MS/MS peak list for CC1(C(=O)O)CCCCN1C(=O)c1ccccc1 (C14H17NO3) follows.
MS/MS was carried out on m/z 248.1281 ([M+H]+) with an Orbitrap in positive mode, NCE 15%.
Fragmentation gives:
mz_array = np.array([98.096, 105.033, 202.123, 230.118, 248.128])
intensity_array = np.array([100, 86, 29, 10, 30])
ion = ["C6H12N+", "C7H5O+", "C13H16NO+", "C14H16NO2+", "C14H18NO3+"]
